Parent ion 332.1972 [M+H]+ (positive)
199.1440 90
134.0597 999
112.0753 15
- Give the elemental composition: C18H25N3O3
- Major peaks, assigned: 199.1440 C10H19N2O2+, 134.0597 C8H8NO+
- Proposed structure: CNc1ccccc1C(=O)N1CCC(C(=O)N2CCOCC2)CC1
- MS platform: Orbitrap ID-X
- Which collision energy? 30% (normalized)
